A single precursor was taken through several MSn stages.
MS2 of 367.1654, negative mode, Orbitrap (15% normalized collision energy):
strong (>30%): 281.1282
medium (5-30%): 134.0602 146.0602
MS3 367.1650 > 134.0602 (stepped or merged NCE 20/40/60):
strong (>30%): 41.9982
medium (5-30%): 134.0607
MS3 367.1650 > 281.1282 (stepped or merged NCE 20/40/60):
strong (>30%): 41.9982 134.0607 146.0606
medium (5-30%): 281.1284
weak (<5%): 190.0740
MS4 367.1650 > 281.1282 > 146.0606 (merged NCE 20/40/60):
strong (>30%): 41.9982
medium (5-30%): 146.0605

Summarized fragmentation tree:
C21H23N2O4- -(C13H15NO3)-> C8H8NO-
C21H23N2O4- -(C4H6O2)-> C17H17N2O2- -(C8H9NO)-> C9H8NO-
Anyone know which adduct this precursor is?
[M-H]-
MolecularFormula:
C21H24N2O4
Candidate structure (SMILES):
COC(=O)CCNC(=O)C(Cc1ccccc1)NC(=O)c1ccc(C)cc1
